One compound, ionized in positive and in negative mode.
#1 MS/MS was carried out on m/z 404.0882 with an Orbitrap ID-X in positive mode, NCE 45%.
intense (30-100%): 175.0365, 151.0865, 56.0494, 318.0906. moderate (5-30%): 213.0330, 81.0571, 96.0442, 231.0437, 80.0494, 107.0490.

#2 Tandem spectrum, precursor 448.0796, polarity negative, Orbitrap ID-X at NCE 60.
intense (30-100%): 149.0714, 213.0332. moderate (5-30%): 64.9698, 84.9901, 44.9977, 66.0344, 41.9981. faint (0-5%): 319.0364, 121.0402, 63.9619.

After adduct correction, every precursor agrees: 403.0809 from 404.0882 as [M+H]+, 403.0814 from 448.0796 as [M+HCOO]-.
Q: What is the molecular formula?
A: C16H16F3N3O4S
Q: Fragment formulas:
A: from the [M+HCOO]- precursor, 149.0714 C8H9N2O-; 84.9901 CF3O-; 66.0344 C4H4N-; 64.9698 HO2S-; 41.9981 CNO-
Q: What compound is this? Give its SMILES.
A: O=C1NCCCn2cc(S(=O)(=O)NCc3ccc(OC(F)(F)F)cc3)cc21
Q: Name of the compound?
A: 1-OXO-N-{[4-(TRIFLUOROMETHOXY)PHENYL]METHYL}-1H,2H,3H,4H,5H-PYRROLO[1,2-A][1,4]DIAZEPINE-8-SULFONAMIDE
